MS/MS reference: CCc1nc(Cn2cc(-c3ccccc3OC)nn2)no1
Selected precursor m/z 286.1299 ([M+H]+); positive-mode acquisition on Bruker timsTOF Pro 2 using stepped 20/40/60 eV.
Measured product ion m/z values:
77.039: 5 <C6H5+> | 90.047: 5 <C7H6+> | 91.055: 11 <C7H7+> | 104.050: 9 | 117.058: 17 | 118.042: 5 | 121.065: 6 | 131.052: 5 | 132.049: 8 | 133.053: 12 | 145.052: 20 | 160.072: 15 | 175.087: 4 | 187.074: 15 | 202.098: 31 | 286.130: 100 <C14H16N5O2+>
